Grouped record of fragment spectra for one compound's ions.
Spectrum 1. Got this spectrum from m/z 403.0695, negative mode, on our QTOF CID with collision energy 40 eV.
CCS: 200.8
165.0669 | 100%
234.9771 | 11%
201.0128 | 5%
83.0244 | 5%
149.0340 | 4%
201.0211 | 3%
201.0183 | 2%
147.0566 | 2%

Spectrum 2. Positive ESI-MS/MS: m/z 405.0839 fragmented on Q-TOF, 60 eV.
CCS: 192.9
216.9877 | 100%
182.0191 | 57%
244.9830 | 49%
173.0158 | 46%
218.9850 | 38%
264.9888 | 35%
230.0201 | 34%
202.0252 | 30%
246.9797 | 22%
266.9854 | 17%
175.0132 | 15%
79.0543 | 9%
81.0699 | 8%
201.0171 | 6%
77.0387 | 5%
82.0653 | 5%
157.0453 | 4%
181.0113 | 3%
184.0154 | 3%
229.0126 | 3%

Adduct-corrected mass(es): 404.0768 from 403.0695 as [M-H]-; 404.0766 from 405.0839 as [M+H]+.
Question: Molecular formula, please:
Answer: C20H18ClFN2O2S
Question: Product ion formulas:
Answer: from the [M+H]+ precursor, 264.9888 C13H7ClFOS+; 216.9877 C12H6ClS+; 202.0252 C12H7FS+; 81.0699 C6H9+; 79.0543 C6H7+
Question: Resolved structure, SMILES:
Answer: S(c1ccc(Cl)cc1)c1cccc(F)c1C(=O)NC1CC2(CNC(=O)C2)C1
